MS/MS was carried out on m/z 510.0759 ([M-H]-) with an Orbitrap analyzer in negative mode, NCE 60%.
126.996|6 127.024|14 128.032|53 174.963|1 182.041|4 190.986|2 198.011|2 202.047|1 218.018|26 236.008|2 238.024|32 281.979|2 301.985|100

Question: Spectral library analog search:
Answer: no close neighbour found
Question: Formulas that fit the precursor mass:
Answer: C24H21ClF3NO4S (0.0 ppm), C19H27ClNO9PS (-0.2 ppm), C22H23ClF5NOS2 (+0.4 ppm), C19H18F5N3O6S (-0.9 ppm); 263 CHNOPSFCl formulas within 5 ppm
Question: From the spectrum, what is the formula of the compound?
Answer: C24H21ClF3NO4S
Question: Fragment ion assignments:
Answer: 128.032 C6H4F2N-
Question: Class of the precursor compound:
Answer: Sulfanilides
Question: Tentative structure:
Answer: CC(c1ccc(F)cc1CCCC(=O)O)N(c1cc(F)ccc1F)S(=O)(=O)c1ccc(Cl)cc1
